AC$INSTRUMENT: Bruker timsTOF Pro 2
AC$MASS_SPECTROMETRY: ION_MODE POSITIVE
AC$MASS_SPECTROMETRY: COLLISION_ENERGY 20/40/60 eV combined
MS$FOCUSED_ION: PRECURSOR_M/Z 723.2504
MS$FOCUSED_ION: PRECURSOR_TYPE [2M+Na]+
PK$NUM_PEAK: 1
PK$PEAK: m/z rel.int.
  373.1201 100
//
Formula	C17H22N2O4S
Rdbe	8
